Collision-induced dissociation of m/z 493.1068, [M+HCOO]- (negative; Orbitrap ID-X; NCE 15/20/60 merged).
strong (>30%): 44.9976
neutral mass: 448.1084
candidate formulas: C19H21ClN6O3S (+0.4 ppm), C20H16F4N6S (-1.6 ppm), C14H24O16 (+4.8 ppm); 169 CHNOPSFCl formulas within 5 ppm
formula: C19H21ClN6O3S
smiles: COc1ccc(Cl)cc1S(=O)(=O)N1CC2CN(c3ncnc4c3ncn4C)CC2C1
